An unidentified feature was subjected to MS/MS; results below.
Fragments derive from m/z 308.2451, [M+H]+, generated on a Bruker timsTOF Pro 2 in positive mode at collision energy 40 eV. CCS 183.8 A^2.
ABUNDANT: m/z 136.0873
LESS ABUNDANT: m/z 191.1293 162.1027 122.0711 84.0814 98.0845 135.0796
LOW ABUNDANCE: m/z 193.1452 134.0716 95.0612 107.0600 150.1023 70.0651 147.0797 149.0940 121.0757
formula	C16H29N5O
smiles	COCC(NCc1cnc(N2CCN(C)CC2)nc1)C(C)C
